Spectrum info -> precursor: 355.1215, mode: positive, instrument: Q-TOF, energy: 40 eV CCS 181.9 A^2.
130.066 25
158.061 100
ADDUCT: [M+H]+
CANDIDATE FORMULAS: C20H19ClN2O2 (+2.0 ppm), C11H15FN10OS (+2.0 ppm), C19H24Cl2O2 (-3.1 ppm), C26H14N2 (-4.2 ppm), C25H19Cl (-9.3 ppm); 94 CHNOPSFCl formulas within 10 ppm
FORMULA: C20H19ClN2O2
FRAGMENTS: 158.061 C10H8NO+; 130.066 C9H8N+
SMILES: O=c1[nH]c2ccccc2cc1CN1CCOC(c2ccccc2Cl)C1
